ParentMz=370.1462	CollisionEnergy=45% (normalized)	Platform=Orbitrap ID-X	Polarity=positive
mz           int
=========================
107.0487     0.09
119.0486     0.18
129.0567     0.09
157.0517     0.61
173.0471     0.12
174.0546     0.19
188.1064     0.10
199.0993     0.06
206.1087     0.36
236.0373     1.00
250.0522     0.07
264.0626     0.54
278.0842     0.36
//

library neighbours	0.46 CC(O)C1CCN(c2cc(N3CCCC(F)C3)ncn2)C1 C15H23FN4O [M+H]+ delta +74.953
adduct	[M+H]+
candidate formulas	C14H26ClFN3O3P (+1.3 ppm), C11H21F2N7O3S (-1.5 ppm), C21H23NO3S (-2.5 ppm), C17H25ClN3O2P (+4.4 ppm), C13H22ClF6N3 (-4.7 ppm); 40 CHNOPSFCl formulas within 5 ppm
formula	C21H23NO3S
fragments	278.0842 C14H16NO3S+, 250.0522 C12H12NO3S+, 236.0373 C11H10NO3S+, 206.1087 C16H14+, 199.0993 C13H13NO+, 188.1064 C12H14NO+, 107.0487 C7H7O+
smiles	CCCN1CC(c2ccc(S(C)(=O)=O)cc2)=C(c2ccc(C)cc2)C1=O
name	Imrecoxib
